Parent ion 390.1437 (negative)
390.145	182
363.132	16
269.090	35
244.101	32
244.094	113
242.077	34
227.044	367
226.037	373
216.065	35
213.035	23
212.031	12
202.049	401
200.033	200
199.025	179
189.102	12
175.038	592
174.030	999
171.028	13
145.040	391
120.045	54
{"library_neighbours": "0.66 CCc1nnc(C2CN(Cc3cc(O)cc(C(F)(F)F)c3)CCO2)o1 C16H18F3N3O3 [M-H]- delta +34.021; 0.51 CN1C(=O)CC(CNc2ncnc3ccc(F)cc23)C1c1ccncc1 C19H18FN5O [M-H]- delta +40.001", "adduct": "[M-H]-", "formula": "C20H20F3N3O2", "groups": "phenol, tertiary amine, benzene ring, trifluoromethyl", "smiles": "c1c(O)cc(C(F)(F)F)cc1CN(Cc1nnc(-c2ccccc2)o1)C(C)C", "instrument": "Bruker timsTOF Pro 2", "collision_energy": "40 eV", "ccs": "189.5"}
